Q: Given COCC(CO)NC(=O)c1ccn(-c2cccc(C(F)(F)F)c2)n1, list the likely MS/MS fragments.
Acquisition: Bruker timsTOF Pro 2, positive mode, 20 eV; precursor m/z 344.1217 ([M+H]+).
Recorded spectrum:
Dominant, over 30%	312.096, 326.111
Intermediate, 5 to 30%	239.044, 344.121
Minor, up to 5%	238.059
Ion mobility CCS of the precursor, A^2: 177.8
